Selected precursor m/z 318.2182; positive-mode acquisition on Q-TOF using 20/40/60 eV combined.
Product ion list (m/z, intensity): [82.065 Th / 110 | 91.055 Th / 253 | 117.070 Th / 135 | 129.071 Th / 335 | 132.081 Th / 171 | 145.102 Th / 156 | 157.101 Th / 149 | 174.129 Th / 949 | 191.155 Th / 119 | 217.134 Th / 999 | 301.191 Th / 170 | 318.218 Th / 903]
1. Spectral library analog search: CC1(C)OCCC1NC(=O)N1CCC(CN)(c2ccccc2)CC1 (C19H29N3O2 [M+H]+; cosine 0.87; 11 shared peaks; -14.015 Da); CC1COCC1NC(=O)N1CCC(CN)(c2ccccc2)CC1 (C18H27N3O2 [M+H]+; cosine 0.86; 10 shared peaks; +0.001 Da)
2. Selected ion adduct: [M+H]+
3. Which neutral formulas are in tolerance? C15H28FN3O3 (-1.7 ppm), C18H27N3O2 (+1.9 ppm), C13H28ClN7 (+4.6 ppm), C13H25F2N7 (-9.5 ppm); 12 CHNOPSFCl formulas within 10 ppm
4. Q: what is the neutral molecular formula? C18H27N3O2
5. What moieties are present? primary amine; urea; benzene ring; piperidine
6. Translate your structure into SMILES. NCC1(c2ccccc2)CCN(C(=O)NC2CCCOC2)CC1
7. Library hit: 4-(aminomethyl)-N-[(3S)-oxan-3-yl]-4-phenylpiperidine-1-carboxamide
